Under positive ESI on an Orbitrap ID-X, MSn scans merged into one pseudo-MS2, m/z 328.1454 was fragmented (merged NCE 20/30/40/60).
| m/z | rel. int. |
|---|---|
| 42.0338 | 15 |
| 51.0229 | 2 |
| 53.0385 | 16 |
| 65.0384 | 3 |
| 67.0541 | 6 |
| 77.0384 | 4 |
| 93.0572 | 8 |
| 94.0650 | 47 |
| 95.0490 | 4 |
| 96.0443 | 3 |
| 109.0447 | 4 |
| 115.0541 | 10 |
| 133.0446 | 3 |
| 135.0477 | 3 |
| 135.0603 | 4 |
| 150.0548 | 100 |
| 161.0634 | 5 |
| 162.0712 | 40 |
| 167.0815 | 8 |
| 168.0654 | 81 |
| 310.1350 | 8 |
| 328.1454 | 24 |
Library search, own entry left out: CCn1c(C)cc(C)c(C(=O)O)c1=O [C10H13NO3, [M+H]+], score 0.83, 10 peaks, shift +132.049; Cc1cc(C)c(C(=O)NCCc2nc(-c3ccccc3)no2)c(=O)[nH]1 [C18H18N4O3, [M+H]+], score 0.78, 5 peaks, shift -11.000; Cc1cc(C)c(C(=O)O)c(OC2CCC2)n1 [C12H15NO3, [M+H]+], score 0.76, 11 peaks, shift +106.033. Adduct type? [M+H]+. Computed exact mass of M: 327.1383. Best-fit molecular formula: C18H18FN3O2. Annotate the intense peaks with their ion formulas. 162.0712 C10H9FN+, 150.0548 C8H8NO2+, 115.0541 C9H7+, 94.0650 C6H8N+, 42.0338 C2H4N+. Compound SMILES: Cc1cc(C)c(C(=O)NCCc2c[nH]c3ccc(F)cc23)c(=O)[nH]1.
